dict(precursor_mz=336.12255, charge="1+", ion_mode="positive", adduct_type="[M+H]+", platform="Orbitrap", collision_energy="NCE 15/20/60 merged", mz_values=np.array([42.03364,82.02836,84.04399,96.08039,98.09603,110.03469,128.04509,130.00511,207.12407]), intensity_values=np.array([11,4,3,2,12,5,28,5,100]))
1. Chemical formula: C15H18ClN5O2
2. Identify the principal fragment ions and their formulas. 207.12407 C10H15N4O+; 130.00511 C5H5ClNO+; 110.03469 C4H4N3O+; 98.09603 C6H12N+; 84.04399 C4H6NO+; 82.02836 C4H4NO+; 42.03364 C2H4N+
3. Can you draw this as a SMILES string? Cn1cc(C(=O)N2CCC(COc3ccncc3Cl)CC2)nn1
